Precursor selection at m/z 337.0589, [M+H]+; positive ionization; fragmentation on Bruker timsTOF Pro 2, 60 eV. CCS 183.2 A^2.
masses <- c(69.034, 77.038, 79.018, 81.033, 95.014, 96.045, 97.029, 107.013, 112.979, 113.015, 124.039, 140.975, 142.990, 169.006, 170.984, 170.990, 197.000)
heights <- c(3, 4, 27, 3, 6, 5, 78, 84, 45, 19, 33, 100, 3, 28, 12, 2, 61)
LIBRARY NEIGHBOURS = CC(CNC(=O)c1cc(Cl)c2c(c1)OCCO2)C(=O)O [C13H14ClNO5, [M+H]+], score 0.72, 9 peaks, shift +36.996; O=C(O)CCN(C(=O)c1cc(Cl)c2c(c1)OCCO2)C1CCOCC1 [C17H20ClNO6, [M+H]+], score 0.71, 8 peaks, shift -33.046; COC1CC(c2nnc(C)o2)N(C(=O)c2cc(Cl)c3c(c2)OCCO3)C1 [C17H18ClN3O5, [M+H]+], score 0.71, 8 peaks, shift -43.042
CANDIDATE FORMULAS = C11H9ClF4N6 (+0.9 ppm), C15H13ClN2O5 (+1.0 ppm), C16H8F4N2O2 (-1.7 ppm); 111 CHNOPSFCl formulas within 10 ppm
FORMULA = C15H13ClN2O5
SMILES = C1COc2cc(C(=O)NCc3cc(C(N)=O)co3)cc(Cl)c2O1
